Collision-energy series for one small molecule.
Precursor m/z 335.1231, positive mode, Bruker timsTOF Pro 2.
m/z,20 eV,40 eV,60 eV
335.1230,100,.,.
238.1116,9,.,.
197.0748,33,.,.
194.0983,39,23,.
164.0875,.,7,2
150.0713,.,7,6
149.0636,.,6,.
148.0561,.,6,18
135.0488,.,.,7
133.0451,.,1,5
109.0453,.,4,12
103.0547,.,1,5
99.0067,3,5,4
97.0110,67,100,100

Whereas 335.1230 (C17H20FN2O2S+) is the most intense fragment under gentle conditions, 97.0110 (C5H5S+) prevails under harsh ones.
What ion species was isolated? [M+H]+
Note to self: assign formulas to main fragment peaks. 197.0748 C9H13N2OS+, 194.0983 C11H13FNO+, 148.0561 C9H7FN+, 109.0453 C7H6F+, 97.0110 C5H5S+
Elemental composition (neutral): C17H19FN2O2S
Give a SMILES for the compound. O=C(CN1CCOC(c2ccc(F)cc2)C1)NCc1cccs1
